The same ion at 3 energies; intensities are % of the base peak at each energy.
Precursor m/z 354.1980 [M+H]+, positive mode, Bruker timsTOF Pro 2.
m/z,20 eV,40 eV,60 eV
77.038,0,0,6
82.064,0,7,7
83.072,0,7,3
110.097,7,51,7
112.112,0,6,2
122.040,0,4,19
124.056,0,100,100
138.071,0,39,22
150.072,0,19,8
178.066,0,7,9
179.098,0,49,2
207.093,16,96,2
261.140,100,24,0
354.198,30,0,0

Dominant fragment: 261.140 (C15H18FN2O+) at low energy, 124.056 (C7H7FN+) at high energy.
What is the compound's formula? C21H24FN3O. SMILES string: O=C1C(N2CCC(Nc3ccccc3)CC2)CCN1c1ccccc1F.
